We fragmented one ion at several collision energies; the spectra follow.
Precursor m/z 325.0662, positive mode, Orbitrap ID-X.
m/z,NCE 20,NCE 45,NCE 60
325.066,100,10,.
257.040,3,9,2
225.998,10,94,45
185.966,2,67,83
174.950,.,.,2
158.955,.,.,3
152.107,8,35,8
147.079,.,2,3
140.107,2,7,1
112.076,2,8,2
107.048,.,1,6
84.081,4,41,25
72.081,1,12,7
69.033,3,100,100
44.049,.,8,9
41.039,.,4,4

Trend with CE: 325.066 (C13H18BrN4O+) dominant early, 69.033 (C4H5O+) dominant late.
adduct: [M+H]+
formula: C13H17BrN4O
smiles: CN(CC1CN(c2ncc(Br)cn2)C1)C(=O)C1CC1
